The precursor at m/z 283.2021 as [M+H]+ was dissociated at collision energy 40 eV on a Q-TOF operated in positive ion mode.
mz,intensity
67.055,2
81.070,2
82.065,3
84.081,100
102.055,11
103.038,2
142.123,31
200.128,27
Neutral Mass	282.1943
Precursor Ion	C15H27N2O3+
Fragments	200.128 C10H18NO3+; 142.123 C8H16NO+; 102.055 C4H8NO2+; 84.081 C5H10N+; 82.065 C5H8N+
Diagnostic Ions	84.081 = tetrahydropyridinium (piperidine type)
Formula	C15H26N2O3
Rdbe	4
Groups	amide; secondary amine; piperidine; morpholine
Smiles	O=C(COC1CCNCC1)N1CCOC2CCCCC21
